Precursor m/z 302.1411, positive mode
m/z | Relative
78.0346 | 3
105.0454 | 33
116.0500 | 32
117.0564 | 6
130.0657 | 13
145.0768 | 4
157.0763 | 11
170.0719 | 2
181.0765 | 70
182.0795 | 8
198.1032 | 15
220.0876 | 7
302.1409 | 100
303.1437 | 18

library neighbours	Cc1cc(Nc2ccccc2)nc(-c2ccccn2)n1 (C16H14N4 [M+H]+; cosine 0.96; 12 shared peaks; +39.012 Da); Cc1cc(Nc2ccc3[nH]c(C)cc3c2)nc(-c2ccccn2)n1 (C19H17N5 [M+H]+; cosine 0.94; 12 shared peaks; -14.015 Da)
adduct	[M+H]+
candidate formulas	C15H16FN5O (-0.2 ppm), C7H18ClF2N9 (-1.2 ppm), C12H25F2NOS2 (-2.5 ppm), C18H15N5 (+3.6 ppm), C10H19N7O2S (+5.7 ppm); 28 CHNOPSFCl formulas within 10 ppm
formula	C18H15N5
precursor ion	C18H16N5+
fragments	116.0500 C8H6N+
smiles	Cc1cc(Nc2ccc3[nH]ccc3c2)nc(-c2ccccn2)n1
instrument	Bruker timsTOF Pro 2
collision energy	40 eV
ccs	176.0
